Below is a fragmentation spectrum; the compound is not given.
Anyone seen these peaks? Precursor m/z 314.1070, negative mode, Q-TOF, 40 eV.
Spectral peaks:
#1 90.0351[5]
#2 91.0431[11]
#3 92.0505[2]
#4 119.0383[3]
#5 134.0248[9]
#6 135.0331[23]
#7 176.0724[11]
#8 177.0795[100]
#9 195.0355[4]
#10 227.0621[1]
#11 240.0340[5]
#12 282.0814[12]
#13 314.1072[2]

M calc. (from [M-H]-): 314.1070 + 1.0073 = 315.1143 Da
Taking C14H21NO5S from the 44 candidates at 10 ppm (+0.7 ppm error, RDBE 5).
Interpretation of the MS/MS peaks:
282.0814 C13H16NO4S-, loss of methanol (CH4O)
240.0340 C10H10NO4S-, loss of C4H10O
177.0795 C10H11NO2-, loss of C4H9O3S
176.0724 C10H10NO2-, loss of C4H10O3S
135.0331 C7H5NO2-, loss of C7H15O3S
134.0248 C7H4NO2-, loss of C7H16O3S
91.0431 C6H5N-, loss of C8H15O5S
Rough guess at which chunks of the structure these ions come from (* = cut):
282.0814 *C(C)CS(=O)(=O)Nc1ccc(C(=O)OCCC)cc1
240.0340 *S(=O)(=O)Nc1ccc(C(=O)OCCC)cc1
177.0795 *Nc1ccc(C(=O)OCCC)cc1
176.0724 *Nc1ccc(C(=O)OCCC)cc1
Match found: C14H21NO5S / CCCOC(=O)c1ccc(NS(=O)(=O)CC(C)OC)cc1
